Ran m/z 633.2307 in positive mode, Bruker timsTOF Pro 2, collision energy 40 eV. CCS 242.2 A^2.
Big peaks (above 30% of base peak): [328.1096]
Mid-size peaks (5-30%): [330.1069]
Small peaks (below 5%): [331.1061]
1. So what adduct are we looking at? [2M+Na]+
2. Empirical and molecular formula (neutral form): C15H19N3O2S
